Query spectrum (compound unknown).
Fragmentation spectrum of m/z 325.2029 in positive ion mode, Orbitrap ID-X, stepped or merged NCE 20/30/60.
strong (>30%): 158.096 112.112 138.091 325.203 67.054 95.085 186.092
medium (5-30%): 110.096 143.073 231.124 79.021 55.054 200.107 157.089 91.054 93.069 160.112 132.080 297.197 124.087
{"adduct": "[M+H-H2O]+", "formula": "C19H26N4O2", "smiles": "Cc1ccc(-n2nnc(CC(=O)N3CCCC3C(C)(C)O)c2C)cc1"}
